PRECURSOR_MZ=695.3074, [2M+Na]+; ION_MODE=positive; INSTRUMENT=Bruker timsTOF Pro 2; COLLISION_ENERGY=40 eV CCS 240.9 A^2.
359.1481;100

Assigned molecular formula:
C19H20N4O2
